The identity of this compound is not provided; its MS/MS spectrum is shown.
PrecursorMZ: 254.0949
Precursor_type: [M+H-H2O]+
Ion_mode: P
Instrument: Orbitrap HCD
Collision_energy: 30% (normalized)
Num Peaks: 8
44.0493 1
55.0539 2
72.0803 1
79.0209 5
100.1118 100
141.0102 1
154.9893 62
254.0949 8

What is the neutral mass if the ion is [M+H-H2O]+? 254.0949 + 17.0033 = 271.0982 Da.
13 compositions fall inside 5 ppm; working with C13H18ClNO3 (+2.5 ppm; RDBE 5).
Key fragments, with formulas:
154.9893 C7H4ClO2+, loss of C6H13N
100.1118 C6H14N+, loss of C7H3ClO2
Fragments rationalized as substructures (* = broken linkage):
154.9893 *C(=O)c1cc(Cl)ccc1O
100.1118 *N(CC)CC(*)(C)C
Match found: C13H18ClNO3 / CCN(CC(C)(C)O)C(=O)c1cc(Cl)ccc1O
Remember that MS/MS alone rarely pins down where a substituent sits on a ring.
